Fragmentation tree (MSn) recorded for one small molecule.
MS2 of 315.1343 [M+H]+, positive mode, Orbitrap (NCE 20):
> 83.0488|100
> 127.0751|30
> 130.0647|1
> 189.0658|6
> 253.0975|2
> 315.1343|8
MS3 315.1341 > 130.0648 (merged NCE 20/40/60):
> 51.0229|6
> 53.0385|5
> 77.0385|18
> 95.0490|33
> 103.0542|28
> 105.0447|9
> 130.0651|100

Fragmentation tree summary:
C17H19N2O4+ -(C8H11NO4)-> C9H8N+
formula	C17H18N2O4
smiles	O=C(c1cc(-c2ccccc2)on1)N1CCC2(CC1)OCCO2
name	8-[(5-phenyl-3-isoxazolyl)carbonyl]-1,4-dioxa-8-azaspiro[4.5]decane
